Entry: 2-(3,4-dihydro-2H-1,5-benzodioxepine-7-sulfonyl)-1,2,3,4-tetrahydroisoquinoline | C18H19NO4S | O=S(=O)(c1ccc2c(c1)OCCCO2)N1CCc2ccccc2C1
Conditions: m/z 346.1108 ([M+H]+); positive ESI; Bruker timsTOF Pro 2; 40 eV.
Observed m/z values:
mz,intensity
77.0389,80
91.0546,92
93.0337,54
93.0703,67
103.0545,35
107.0132,584
121.0290,63
130.0663,43
132.0816,354
137.0238,25
149.0605,999
165.0555,101
177.0668,103
213.0228,67
CCS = 178.5
